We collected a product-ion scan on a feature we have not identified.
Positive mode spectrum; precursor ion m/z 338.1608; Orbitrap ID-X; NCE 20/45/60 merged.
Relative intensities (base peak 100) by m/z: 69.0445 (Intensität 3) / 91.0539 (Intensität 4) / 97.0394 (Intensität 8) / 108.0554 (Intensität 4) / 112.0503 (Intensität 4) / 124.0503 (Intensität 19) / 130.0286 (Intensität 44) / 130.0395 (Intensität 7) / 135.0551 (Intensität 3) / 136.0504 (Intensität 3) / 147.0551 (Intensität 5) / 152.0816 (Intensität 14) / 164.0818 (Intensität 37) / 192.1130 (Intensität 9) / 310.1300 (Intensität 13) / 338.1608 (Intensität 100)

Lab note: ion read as [M+H]+, so M = 338.1608 - 1.0073 = 337.1535 Da.
Of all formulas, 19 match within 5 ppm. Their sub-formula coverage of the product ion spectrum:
C18H19N5O2 -1.0 ppm, 100%
C9H21FN9O2P -1.4 ppm, 68%
C13H19F4N5O +2.8 ppm, 61%
C15H20FN5O3 -4.4 ppm, 100%
Tie-break: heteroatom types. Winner C18H19N5O2 (-1.0 ppm, RDBE 12); runner-up C15H20FN5O3 needs more element kinds.
With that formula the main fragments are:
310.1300 C16H16N5O2+, loss of ethylene (C2H4)
192.1130 C10H14N3O+, loss of C8H6N2O
164.0818 C8H10N3O+, loss of C10H10N2O
152.0816 C7H10N3O+, loss of C11H10N2O
130.0286 C8H4NO+, loss of C10H16N4O
124.0503 C5H6N3O+, loss of C13H14N2O
97.0394 C4H5N2O+, loss of C14H15N3O
Which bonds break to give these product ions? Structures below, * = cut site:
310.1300 *Oc1nccnc1N1CCC(NC(=O)c2ccc(C#N)cc2)C1
192.1130 *C1CCN(c2nccnc2OCC)C1
130.0286 *C(=O)c1ccc(C#N)cc1
97.0394 *Oc1nccnc1*
Identified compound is 4-CYANO-N-[1-(3-ETHOXYPYRAZIN-2-YL)PYRROLIDIN-3-YL]BENZAMIDE; C18H19N5O2; c1cc(C#N)ccc1C(=O)NC1CCN(c2nccnc2OCC)C1
